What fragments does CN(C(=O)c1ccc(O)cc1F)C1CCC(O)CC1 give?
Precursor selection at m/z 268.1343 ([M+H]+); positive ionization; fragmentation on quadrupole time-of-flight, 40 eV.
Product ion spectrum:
strong (>30%): 139.019 [C7H4FO2+]
medium (5-30%): 79.054 [C6H7+] 81.070 [C6H9+] 152.051 [C8H7FNO+] 170.062 [C8H9FNO2+]
weak (<5%): 83.029 [C5H4F+] 111.024 [C6H4FO+]
